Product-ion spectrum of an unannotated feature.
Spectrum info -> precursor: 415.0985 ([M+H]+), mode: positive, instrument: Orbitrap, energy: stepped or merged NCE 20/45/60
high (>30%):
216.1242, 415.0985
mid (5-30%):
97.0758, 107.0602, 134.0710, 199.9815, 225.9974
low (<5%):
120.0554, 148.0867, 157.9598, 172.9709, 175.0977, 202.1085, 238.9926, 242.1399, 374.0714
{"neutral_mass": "414.0916", "precursor_ion": "C17H20BrN8+", "formula": "C17H19BrN8", "rdbe": "12", "groups": "piperazine; pyrazole; pyrimidine; aryl bromide", "name": "3-[4-(5-bromopyrimidin-2-yl)piperazin-1-yl]-6-(3,5-dimethyl-1H-pyrazol-1-yl)pyridazine", "smiles": "c1cc(N2CCN(c3ncc(Br)cn3)CC2)nnc1-n1nc(C)cc1C"}
